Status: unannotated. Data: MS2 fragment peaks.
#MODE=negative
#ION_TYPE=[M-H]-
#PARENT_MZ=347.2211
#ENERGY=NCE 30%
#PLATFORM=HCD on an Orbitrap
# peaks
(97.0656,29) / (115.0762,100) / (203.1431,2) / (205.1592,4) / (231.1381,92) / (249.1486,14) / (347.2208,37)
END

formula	C21H32O4
smiles	C=C(C(=O)O)C1CC(OC(=O)CC(C)CC)C2(C)CCCC(=C)C2C1
